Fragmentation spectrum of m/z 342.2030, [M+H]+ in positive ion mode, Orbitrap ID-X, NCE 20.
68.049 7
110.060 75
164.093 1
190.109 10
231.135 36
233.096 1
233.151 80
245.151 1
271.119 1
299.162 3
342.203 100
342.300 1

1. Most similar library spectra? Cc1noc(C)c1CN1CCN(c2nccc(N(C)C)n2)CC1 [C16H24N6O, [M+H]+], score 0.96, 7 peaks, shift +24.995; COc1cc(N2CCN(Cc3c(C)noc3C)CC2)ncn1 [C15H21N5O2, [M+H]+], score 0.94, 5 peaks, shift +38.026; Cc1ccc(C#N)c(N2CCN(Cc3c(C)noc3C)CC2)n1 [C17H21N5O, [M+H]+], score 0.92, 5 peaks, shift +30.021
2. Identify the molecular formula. C17H23N7O
3. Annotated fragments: 233.151 C11H17N6+; 231.135 C11H15N6+; 190.109 C9H12N5+; 110.060 C6H8NO+; 68.049 C4H6N+
4. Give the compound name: 6-{4-[(3,5-dimethyl-1,2-oxazol-4-yl)methyl]piperazin-1-yl}-9-ethyl-9H-purine
5. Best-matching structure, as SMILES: CCn1cnc2c(N3CCN(Cc4c(C)noc4C)CC3)ncnc21
